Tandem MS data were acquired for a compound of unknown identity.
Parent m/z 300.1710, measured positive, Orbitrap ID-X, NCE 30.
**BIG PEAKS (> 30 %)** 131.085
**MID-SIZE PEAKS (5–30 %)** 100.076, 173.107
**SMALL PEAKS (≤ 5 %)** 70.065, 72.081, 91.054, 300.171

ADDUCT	[M+H]+
FORMULA	C17H21N3O2
SMILES	CN1CCOC(c2nc(Cc3ccc4c(c3)CCC4)no2)C1
